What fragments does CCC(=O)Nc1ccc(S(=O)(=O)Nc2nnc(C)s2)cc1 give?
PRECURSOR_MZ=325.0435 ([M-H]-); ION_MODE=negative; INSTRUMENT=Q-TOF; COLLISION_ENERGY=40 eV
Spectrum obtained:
103.9686;6.9
113.0052;5.9
131.0490;5.1
147.0690;16.9
148.0765;18.0
163.0633;2.3
188.0825;5.9
195.0101;6.0
196.0181;3.1
212.0390;8.0
252.0451;100.0
